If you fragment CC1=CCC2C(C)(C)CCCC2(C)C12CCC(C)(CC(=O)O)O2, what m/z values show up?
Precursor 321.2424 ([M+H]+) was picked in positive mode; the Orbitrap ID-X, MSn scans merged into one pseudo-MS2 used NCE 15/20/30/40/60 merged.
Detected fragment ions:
43.0179 -> I=42.3 "C2H3O+"
67.0541 -> I=13.4 "C5H7+"
69.0697 -> I=19.5 "C5H9+"
81.0697 -> I=17.1 "C6H9+"
91.0542 -> I=12.8 "C7H7+"
93.0698 -> I=19.6 "C7H9+"
95.0854 -> I=38.0 "C7H11+"
105.0698 -> I=14.2 "C8H9+"
107.0855 -> I=26.8 "C8H11+"
111.0805 -> I=52.1 "C7H11O+"
119.0855 -> I=29.4 "C9H11+"
133.1012 -> I=14.3 "C10H13+"
139.0755 -> I=17.8 "C8H11O2+"
149.1326 -> I=15.7 "C11H17+"
157.0860 -> I=50.9 "C8H13O3+"
163.1482 -> I=81.8 "C12H19+"
175.1485 -> I=16.7 "C13H19+"
243.2110 -> I=16.5 "C18H27+"
303.2322 -> I=100.0 "C20H31O2+"
321.2424 -> I=64.5 "C20H33O3+"
